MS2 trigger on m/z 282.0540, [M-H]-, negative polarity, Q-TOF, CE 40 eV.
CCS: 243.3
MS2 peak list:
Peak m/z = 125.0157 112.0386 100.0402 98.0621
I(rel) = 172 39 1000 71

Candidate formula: C13H14ClNO4. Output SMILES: c1(Cl)ccccc1COCC(=O)NC1(C(=O)O)CC1.
